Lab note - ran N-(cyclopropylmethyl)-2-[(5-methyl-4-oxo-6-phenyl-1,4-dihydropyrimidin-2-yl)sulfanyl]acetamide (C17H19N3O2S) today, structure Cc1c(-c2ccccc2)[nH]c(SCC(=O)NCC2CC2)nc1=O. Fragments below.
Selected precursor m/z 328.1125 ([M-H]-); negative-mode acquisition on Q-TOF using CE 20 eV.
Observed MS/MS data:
231.060 6 C12H11N2OS-
254.130 100
257.039 7 C13H9N2O2S-
294.125 2
328.112 34 C17H18N3O2S-
